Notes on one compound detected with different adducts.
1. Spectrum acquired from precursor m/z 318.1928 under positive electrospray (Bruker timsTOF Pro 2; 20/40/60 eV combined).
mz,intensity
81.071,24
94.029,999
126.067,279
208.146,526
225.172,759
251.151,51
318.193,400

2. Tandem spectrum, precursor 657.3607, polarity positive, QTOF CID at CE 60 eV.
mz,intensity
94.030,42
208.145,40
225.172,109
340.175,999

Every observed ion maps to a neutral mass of 317.1855 from 318.1928 as [M+H]+, 317.1857 from 657.3607 as [2M+Na]+.
Formula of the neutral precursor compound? C16H23N5O2
Fragmentation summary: from the [M+H]+ precursor, 251.151 C12H19N4O2+; 225.172 C11H21N4O+; 208.146 C11H18N3O+; 126.067 C5H8N3O+; 94.029 C5H4NO+
Structure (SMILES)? Cn1nc(CC2CCCCC2NC(=O)c2cc[nH]c2)n(C)c1=O
